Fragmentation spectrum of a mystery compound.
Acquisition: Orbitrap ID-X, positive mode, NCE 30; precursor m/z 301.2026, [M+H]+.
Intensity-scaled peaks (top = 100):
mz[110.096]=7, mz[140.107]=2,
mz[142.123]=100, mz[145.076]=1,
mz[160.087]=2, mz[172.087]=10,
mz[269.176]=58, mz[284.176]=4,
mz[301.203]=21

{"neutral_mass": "300.1950", "precursor_ion": "C17H25N4O+", "fragments": "284.176 C17H22N3O+; 269.176 C16H21N4+; 172.087 C10H10N3+; 142.123 C8H16NO+; 110.096 C7H12N+", "neutral_losses": "H3N (ammonia) to 284.176; CH4O (methanol) to 269.176", "formula": "C17H24N4O", "rdbe": "8", "groups": "methoxy, secondary amine, aniline nitrogen, benzene ring, piperidine", "smiles": "COCC1(CNc2nc3ccccc3nc2C)CCNCC1"}
